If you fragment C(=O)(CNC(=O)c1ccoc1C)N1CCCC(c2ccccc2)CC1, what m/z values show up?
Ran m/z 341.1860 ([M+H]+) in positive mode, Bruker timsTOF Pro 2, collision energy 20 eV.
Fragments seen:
+++ [> 30 %]: 176.144 [C12H18N+]
++ [5–30 %]: 166.050 [C8H8NO3+] 109.029 [C6H5O2+]
+ [≤ 5 %]: 341.186 [C20H25N2O3+] 138.055 [C7H8NO2+]
